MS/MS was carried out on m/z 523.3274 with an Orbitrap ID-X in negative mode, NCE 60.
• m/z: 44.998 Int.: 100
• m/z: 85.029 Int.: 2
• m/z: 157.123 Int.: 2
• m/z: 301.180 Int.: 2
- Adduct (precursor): [M+HCOO]-
- neutral_monoisotopic_mass: 478.3294
- Possible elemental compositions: C28H46O6 (-0.5 ppm), C24H42F4N4O (-0.6 ppm), C26H45F3O4 (+4.6 ppm); 28 CHNOPSFCl formulas within 5 ppm
- Top-ranked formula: C28H46O6
- What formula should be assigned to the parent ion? C29H47O8-
- Structural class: Lipids and lipid-like molecules > Steroids and steroid derivatives > Bile acids, alcohols and derivatives
- Translate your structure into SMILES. C1=C2C(CCC3(C)C(C(C)(O)C(O)CC(C)C(C)C)CCC23O)C2(C)CC(O)C(O)CC2C1=O
- In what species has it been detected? Polyporus umbellatus
